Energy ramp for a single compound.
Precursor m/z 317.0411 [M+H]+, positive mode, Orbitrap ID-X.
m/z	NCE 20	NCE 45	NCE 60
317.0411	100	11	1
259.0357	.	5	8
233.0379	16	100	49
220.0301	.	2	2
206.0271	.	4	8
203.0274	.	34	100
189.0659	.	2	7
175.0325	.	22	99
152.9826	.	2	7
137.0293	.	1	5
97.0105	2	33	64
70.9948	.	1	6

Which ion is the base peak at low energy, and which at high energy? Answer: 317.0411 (C15H13N2O2S2+) and 203.0274 (C10H7N2OS+), respectively.
Q: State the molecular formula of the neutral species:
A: C15H12N2O2S2
Q: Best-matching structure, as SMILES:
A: c1cc(Cc2csc(Nc3ccc4c(c3)OCO4)n2)cs1
